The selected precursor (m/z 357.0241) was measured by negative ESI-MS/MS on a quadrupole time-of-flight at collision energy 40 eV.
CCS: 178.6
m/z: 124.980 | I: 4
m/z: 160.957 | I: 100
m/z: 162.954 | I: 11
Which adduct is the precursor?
[M-H]-
What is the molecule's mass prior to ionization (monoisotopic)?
358.0310
Formula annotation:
C15H16Cl2N2O2S
Composition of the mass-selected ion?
C15H15Cl2N2O2S-
Label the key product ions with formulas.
160.957 C6H3Cl2O-; 124.980 C6H2ClO-
What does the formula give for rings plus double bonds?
8
Functional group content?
amide, benzene ring, thiazole, aryl chloride
In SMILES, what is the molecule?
CC(C)(C)c1ncsc1NC(=O)COc1cc(Cl)ccc1Cl
Name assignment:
N-(4-tert-butyl-1,3-thiazol-5-yl)-2-(2,5-dichlorophenoxy)acetamide
